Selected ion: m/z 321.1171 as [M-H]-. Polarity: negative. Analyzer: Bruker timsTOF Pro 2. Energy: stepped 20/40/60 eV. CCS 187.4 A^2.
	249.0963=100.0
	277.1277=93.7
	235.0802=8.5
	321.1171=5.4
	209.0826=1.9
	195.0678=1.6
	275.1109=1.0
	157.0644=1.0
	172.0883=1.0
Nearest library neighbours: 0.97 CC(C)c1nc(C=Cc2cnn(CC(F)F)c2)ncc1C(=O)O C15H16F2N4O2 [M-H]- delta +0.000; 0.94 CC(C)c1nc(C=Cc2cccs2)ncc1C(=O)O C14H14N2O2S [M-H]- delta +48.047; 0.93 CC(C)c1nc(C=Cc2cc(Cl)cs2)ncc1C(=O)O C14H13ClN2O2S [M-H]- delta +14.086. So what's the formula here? C15H16F2N4O2. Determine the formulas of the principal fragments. 277.1277 C14H15F2N4-; 249.0963 C12H11F2N4-; 235.0802 C11H9F2N4-. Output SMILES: CC(C)c1nc(C=Cc2cn(C)nc2C(F)F)ncc1C(=O)O.
